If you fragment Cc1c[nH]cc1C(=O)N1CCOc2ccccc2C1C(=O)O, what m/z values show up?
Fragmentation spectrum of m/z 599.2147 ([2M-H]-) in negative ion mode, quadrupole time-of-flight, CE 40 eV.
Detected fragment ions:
mz,intensity,formula
80.0505,6,C5H6N-
148.0775,39,C9H10NO-
149.0707,100,C8H9N2O-
255.1123,18,C15H15N2O2-
299.1021,4,C16H15N2O4-
CCS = 232.9
